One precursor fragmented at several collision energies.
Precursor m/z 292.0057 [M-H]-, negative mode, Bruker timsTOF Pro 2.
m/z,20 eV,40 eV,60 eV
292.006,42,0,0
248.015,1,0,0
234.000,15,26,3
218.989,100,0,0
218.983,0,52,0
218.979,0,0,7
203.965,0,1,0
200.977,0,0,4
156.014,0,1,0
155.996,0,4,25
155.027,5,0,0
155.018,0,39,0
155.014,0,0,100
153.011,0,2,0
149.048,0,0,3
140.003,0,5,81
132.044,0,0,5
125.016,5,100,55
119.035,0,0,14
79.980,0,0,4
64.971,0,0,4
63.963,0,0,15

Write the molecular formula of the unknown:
C10H12ClNO5S
Connectivity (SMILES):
OC(=O)CNS(=O)(=O)c1cc(Cl)c(OC)cc1C
